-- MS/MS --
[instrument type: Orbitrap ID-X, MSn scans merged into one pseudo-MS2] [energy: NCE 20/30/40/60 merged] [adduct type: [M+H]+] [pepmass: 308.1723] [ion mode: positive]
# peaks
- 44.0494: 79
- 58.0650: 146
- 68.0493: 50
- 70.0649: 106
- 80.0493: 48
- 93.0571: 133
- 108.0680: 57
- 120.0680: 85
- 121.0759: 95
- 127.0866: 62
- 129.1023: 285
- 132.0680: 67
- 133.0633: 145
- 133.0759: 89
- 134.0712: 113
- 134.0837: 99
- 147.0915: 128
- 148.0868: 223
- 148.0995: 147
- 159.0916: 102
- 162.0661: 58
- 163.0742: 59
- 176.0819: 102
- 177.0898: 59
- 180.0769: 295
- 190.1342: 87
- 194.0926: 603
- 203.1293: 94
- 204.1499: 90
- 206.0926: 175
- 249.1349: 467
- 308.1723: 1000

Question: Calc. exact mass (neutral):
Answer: 307.1644
Question: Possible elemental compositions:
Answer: C14H21N5O3 (+1.9 ppm), C14H29NO2S2 (+3.4 ppm), C13H26ClN3O3 (-4.1 ppm); 7 CHNOPSFCl formulas within 5 ppm
Question: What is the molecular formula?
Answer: C14H21N5O3
Question: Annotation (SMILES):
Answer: CNC(=O)CN1CCCN(c2nccc(C)c2[N+](=O)[O-])CC1
